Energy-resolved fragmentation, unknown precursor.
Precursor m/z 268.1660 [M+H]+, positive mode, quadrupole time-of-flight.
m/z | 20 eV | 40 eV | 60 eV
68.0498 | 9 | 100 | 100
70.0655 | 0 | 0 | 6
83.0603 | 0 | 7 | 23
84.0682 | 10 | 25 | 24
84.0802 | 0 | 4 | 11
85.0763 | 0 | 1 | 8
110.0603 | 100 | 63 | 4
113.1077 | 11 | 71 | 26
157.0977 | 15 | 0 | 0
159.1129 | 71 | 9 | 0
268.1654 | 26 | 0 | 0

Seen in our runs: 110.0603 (C6H8NO+) tops the low-energy scan, 68.0498 (C4H6N+) tops the high-energy scan.
{"fragments": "159.1129 C7H15N2O2+; 157.0977 C7H13N2O2+; 113.1077 C6H13N2+; 110.0603 C6H8NO+; 84.0802 C5H10N+; 84.0682 C4H8N2+; 83.0603 C4H7N2+; 68.0498 C4H6N+", "formula": "C13H21N3O3", "smiles": "Cc1noc(C)c1CN1CCN(C(C)C(=O)O)CC1", "name": "2-{4-[(3,5-dimethyl-1,2-oxazol-4-yl)methyl]piperazin-1-yl}propanoic acid"}
